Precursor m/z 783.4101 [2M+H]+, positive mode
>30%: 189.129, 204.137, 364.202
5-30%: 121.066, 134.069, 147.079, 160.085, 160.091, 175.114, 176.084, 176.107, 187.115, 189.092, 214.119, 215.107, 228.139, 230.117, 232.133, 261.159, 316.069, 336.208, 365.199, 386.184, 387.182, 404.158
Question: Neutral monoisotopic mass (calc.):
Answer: 391.2008
Question: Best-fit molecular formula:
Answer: C22H25N5O2
Question: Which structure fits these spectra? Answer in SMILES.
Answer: COc1cccc(C2CCN(C(=O)Cn3nnc(-c4ccccc4)n3)C2(C)C)c1
Question: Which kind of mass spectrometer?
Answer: Bruker timsTOF Pro 2
Question: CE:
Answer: 60 eV
Question: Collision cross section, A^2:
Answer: 274.6
